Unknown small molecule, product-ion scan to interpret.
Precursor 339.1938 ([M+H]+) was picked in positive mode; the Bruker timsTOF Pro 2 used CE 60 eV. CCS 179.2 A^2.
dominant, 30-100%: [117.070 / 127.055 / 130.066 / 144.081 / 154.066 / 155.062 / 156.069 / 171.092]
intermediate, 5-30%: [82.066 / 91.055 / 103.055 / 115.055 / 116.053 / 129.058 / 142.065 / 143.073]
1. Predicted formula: C18H22N6O
2. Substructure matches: alcohol; tertiary amine; benzene ring; pyrrolidine; pyrazole
3. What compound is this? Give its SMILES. Cc1cccc(-c2[nH]ncc2CN2CCC(O)(Cn3ccnn3)C2)c1
